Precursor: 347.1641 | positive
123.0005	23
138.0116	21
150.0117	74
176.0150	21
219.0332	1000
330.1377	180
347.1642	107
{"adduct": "[M+H]+", "neutral_mass": "346.1560", "formula": "C18H23ClN4O", "fragments": "330.1377 C18H21ClN3O+; 219.0332 C11H8ClN2O+", "neutral_losses": "H3N (ammonia) to 330.1377", "smiles": "n1(-c2ccc(Cl)cc2)cc(C(=O)N2CCCC(C(C)N)C2)c(C)n1", "instrument": "Bruker timsTOF Pro 2", "collision_energy": "stepped 20/40/60 eV", "ccs": "190.8"}
